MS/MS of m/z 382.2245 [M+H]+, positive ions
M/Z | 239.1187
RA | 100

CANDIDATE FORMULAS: C21H27N5O2 (+2.0 ppm), C17H32FNO7 (+2.5 ppm), C15H29F2N5O4 (-4.0 ppm); 36 CHNOPSFCl formulas within 10 ppm
FORMULA: C21H27N5O2
FRAGMENTS: 239.1187 C15H15N2O+
SMILES: NC(=O)NC1CCN(C(=O)c2nc(-c3ccccc3)n3c2CCCCC3)CC1
NAME: (1-{3-phenyl-5H,6H,7H,8H,9H-imidazo[1,5-a]azepine-1-carbonyl}piperidin-4-yl)urea
INSTRUMENT: Bruker timsTOF Pro 2
COLLISION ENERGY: 40 eV
CCS: 190.9
